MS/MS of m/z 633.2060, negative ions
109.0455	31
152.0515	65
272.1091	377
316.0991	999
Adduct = [2M-H]-
Formula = C17H16FNO4
Smiles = COCc1cc(NC(=O)c2cc(F)ccc2C)cc(C(=O)O)c1
Instrument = Bruker timsTOF Pro 2
Collision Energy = 20/40/60 eV combined
Ccs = 270.6
